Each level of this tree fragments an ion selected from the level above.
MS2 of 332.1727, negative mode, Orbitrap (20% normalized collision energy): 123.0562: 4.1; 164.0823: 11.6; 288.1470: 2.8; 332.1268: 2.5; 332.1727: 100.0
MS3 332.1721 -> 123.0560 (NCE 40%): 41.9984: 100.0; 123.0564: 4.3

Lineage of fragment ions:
C16H22N5O3- -(C10H15N3O2)-> C6H7N2O-
Adduct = [M-H]-
Formula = C16H23N5O3
Smiles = CC1=NNC(=O)C1CCNC(=O)c1nn(C)c2c1CC(C)OC2C
